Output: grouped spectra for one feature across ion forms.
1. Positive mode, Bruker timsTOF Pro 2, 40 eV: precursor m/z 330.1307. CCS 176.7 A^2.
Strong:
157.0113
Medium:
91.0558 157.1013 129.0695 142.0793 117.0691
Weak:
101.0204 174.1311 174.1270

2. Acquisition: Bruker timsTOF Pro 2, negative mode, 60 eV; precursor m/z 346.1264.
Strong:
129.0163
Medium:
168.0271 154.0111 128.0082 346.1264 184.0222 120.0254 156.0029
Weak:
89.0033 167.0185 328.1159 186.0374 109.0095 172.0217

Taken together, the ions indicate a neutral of 347.1340 from 330.1307 as [M+H-H2O]+; 347.1337 from 346.1264 as [M-H]-.
Write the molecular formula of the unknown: C19H19F2NO3
What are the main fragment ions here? from the [M-H]- precursor, 184.0222 C8H4F2NO2-; 168.0271 C8H4F2NO-; 154.0111 C7H2F2NO-; 129.0163 C6H3F2O-; 128.0082 C6H2F2O-
Proper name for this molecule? 3,5-difluoro-4-hydroxy-N-({8-hydroxypentacyclo[5.4.0.0^{2,6}.0^{3,10}.0^{5,9}]undecan-8-yl}methyl)benzamide
Any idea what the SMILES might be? O=C(NCC1(O)C2C3CC4C5C3CC2C5C41)c1cc(F)c(O)c(F)c1
